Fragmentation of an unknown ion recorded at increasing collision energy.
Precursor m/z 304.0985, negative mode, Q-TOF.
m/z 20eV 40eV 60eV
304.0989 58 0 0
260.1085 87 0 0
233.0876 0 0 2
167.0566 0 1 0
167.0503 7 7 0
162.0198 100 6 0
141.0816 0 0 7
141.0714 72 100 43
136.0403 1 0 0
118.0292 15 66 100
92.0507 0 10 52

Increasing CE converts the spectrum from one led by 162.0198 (C8H4NO3-) to one led by 118.0292 (C7H4NO-).
Determine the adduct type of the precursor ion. [M-H]-
Peak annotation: 260.1085 C18H14NO-; 162.0198 C8H4NO3-; 141.0714 C11H9-; 118.0292 C7H4NO-; 92.0507 C6H6N-
What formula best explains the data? C19H15NO3
Structure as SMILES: O=C(Cc1cccc2ccccc12)Nc1ccc(C(=O)O)cc1
Compound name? 4-[2-(naphthalen-1-yl)acetamido]benzoic acid
